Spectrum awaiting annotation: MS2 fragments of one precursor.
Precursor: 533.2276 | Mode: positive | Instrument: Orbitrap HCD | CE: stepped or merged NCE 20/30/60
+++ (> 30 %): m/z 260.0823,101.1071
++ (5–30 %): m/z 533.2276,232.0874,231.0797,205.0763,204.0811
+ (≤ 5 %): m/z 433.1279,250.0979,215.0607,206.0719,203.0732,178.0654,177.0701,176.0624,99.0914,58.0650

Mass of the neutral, [M+H]+ basis: 533.2276 - 1.0073 = 532.2203 Da
Elemental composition C29H27F3N6O (+0.9 ppm, RDBE 18), picked from 202 formulas within 5 ppm.
Fragment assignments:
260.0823 C16H10N3O+, loss of C13H18F3N3
232.0874 C15H10N3+, loss of C14H18F3N3O
101.1071 C5H13N2+, loss of C24H15F3N4O
99.0914 C5H11N2+, loss of C24H17F3N4O
The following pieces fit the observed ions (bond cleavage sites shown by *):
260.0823 *C(=O)c1ccc(C)c(C#Cc2cnc3[nH]ncc3c2)c1
232.0874 *c1ccc(C)c(C#Cc2cnc3[nH]ncc3c2)c1
101.1071 *N1CCN(C)CC1
99.0914 *N1CCN(C)CC1
The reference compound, Cc1ccc(C(=O)Nc2ccc(CN3CCN(C)CC3)c(C(F)(F)F)c2)cc1C#Cc1cnc2[nH]ncc2c1, has the formula C29H27F3N6O.
